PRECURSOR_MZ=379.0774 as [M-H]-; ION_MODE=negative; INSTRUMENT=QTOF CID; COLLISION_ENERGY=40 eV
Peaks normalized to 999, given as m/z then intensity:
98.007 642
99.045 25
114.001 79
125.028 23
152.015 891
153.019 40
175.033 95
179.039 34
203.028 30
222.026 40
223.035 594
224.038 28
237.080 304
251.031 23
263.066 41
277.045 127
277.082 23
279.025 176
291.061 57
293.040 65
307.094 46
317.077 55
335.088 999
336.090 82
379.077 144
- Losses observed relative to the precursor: CO2 (carbon dioxide) to 335.088
- What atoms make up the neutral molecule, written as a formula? C17H17FN2O5S
- Structure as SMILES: Cc1csc(Oc2ccc(NC(=O)C3CC(C)C(C(=O)O)O3)cc2F)n1
